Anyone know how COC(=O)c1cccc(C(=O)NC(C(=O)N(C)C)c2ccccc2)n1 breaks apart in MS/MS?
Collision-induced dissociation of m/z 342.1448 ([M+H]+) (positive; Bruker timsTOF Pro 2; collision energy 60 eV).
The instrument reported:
High, above 30% of base peak at m/z 92.0500 [C6H6N+] 136.0401 [C7H6NO2+].
Mid, 5-30% at m/z 134.0972 [C9H12N+] 183.0559.
Low, below 5% at m/z 65.0389 78.0342 [C5H4N+] 91.0546 [C7H7+] 104.0137 [C6H2NO+] 106.0293 [C6H4NO+] 118.0655 [C8H8N+] 122.0242 [C6H4NO2+].
CCS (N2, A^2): 181.8
